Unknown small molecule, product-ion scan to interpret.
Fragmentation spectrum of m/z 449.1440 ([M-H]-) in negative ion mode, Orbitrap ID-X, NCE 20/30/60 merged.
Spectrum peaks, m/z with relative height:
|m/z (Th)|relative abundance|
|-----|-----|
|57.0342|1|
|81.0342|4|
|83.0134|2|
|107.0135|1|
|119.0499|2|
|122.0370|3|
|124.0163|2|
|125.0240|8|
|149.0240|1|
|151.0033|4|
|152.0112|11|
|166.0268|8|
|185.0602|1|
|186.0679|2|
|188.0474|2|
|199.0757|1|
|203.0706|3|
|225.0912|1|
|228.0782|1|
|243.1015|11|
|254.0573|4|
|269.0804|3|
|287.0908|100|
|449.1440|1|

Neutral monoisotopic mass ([M-H]-): 449.1440 + 1.0073 = 450.1513 Da
With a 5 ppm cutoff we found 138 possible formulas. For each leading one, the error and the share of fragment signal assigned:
C19H18N10O4 +0.1 ppm, 100%
C23H27FO6S +0.1 ppm, 100%
C22H26O10 -2.9 ppm, 100%
Rather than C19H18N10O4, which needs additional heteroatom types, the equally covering C22H26O10 is selected (-2.9 ppm, RDBE 10).
What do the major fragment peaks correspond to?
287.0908 C16H15O5-, loss of an anhydrohexose (C6H10O5)
254.0573 C15H10O4-, loss of C7H15O6
243.1015 C15H15O3-, loss of C7H10O7
166.0268 C8H6O4-, loss of C14H19O6
125.0240 C6H5O3-, loss of C16H20O7
81.0342 C5H5O-, loss of C17H20O9
We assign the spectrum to Asebotin, formula C22H26O10, SMILES COc1cc(O)c(C(=O)CCc2ccc(O)cc2)c(OC2OC(CO)C(O)C(O)C2O)c1.
What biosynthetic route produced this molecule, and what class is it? Shikimates and Phenylpropanoids > Flavonoids > Chalcones
Most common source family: Ericaceae
